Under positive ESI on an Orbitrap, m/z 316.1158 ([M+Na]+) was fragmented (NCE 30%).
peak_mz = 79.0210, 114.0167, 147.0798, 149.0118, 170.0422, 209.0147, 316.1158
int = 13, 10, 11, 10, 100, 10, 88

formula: C15H19NO5
smiles: COC(=O)COCC(=O)NC1CC(C)Oc2ccccc21
